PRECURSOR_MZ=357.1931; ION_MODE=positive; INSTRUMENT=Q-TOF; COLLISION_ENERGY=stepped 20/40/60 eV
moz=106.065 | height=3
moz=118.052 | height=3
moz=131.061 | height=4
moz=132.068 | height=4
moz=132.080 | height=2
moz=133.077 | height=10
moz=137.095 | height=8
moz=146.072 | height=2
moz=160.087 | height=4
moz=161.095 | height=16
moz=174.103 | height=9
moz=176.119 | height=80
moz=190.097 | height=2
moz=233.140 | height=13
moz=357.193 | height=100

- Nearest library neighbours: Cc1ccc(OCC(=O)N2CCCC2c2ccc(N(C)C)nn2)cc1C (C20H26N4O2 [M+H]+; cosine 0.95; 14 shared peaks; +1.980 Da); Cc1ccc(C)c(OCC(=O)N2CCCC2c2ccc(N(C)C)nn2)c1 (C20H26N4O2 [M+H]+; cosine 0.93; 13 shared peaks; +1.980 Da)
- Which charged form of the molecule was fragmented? [M+H]+
- Formula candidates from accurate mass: C16H33FO3S2 (+0.9 ppm), C18H29ClN2O3 (-2.4 ppm), C19H24N4O3 (+2.8 ppm), C12H29FN6OS2 (+8.4 ppm), C12H29N4O6P (+9.4 ppm); 49 CHNOPSFCl formulas within 10 ppm
- Chemical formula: C19H24N4O3
- Translate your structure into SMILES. COc1ccccc1OCC(=O)N1CCCC1c1ccc(N(C)C)nn1
- Identify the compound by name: 1-{2-[6-(dimethylamino)pyridazin-3-yl]pyrrolidin-1-yl}-2-(2-methoxyphenoxy)ethan-1-one
